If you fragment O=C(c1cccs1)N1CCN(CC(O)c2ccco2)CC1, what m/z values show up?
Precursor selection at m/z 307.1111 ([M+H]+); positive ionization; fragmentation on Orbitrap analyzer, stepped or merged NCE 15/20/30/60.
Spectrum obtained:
ABUNDANT, >30% | 110.9896 [C5H3OS+] 289.1006 [C15H17N2O2S+]
LESS ABUNDANT, 5-30% | 307.1110 [C15H19N2O3S+] 136.0754 [C8H10NO+]
LOW ABUNDANCE, <5% | 178.1100 [C10H14N2O+] 180.0477 [C9H10NOS+] 209.0744 [C10H13N2OS+] 246.0584 [C13H12NO2S+] 154.0319 [C7H8NOS+]
